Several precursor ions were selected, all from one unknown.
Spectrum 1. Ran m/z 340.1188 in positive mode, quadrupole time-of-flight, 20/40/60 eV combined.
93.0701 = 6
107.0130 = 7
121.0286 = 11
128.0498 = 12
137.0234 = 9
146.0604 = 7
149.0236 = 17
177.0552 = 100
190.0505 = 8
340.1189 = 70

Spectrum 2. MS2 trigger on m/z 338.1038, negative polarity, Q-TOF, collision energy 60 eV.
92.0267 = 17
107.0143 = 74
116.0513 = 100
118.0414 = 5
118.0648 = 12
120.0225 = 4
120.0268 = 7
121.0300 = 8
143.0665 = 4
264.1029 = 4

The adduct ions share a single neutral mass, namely 339.1115 from 340.1188 as [M+H]+; 339.1111 from 338.1038 as [M-H]-.
Neutral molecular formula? C19H17NO5
Annotate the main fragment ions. from the [M+H]+ precursor, 177.0552 C10H9O3+, 149.0236 C8H5O3+, 137.0234 C7H5O3+, 128.0498 C9H6N+, 121.0286 C7H5O2+
Annotated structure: O=C(O)c1ccc2c(c1)CCN2C(=O)c1ccc2c(c1)OCCCO2
